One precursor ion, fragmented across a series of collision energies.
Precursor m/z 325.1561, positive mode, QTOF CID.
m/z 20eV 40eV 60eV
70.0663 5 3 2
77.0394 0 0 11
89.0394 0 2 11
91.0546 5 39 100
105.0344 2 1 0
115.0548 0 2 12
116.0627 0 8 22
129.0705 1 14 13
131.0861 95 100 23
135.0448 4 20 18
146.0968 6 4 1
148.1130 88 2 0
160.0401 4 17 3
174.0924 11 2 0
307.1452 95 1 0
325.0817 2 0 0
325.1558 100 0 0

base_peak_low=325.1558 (C19H21N2O3+); base_peak_high=91.0546 (C7H7+)
{"adduct": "[M+H]+", "fragments": "307.1452 C19H19N2O2+; 174.0924 C11H12NO+; 160.0401 C9H6NO2+; 148.1130 C10H14N+; 135.0448 C8H7O2+; 131.0861 C10H11+; 129.0705 C10H9+; 116.0627 C9H8+", "formula": "C19H20N2O3", "smiles": "O=C(NCc1cccc(C(=O)O)c1)NCC1CC1c1ccccc1"}
